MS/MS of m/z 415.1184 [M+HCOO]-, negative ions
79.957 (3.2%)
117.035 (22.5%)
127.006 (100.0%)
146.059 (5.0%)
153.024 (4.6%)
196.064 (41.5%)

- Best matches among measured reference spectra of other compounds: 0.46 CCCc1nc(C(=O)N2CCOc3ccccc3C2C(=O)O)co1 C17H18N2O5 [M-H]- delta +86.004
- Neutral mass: 370.1197
- Which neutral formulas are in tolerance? C19H19ClN4O2 (+1.5 ppm), C19H18F4O3 (+2.7 ppm), C13H20F2N2O8 (+3.9 ppm); 121 CHNOPSFCl formulas within 10 ppm
- Formula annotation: C19H19ClN4O2
- Product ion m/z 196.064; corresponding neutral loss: C11H9NO4
- Which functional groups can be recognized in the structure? urea; benzene ring; pyridine; piperazine; furan; aryl chloride
- Enter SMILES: O=C(NCc1cc2ccccc2o1)N1CCN(c2ccc(Cl)cn2)CC1
- Instrument: Bruker timsTOF Pro 2
- Energy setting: 60 eV
- Collision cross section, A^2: 220.3
